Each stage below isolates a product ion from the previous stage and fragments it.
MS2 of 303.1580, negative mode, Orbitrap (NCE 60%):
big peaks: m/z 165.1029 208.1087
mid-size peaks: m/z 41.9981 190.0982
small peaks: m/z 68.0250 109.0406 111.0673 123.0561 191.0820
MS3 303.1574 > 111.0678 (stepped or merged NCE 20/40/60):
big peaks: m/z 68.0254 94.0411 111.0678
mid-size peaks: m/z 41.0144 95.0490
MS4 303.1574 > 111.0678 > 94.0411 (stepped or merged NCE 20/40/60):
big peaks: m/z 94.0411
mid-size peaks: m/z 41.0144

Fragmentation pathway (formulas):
C14H19N6O2- -(C10H12N2O2)-> C4H7N4- -(H3N)-> C4H4N3-
1. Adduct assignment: [M-H]-
2. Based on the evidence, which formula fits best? C14H20N6O2
3. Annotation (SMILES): Cc1nc(C(C)(C)C)[nH]c(=O)c1C(=O)NC(C)c1ncn[nH]1
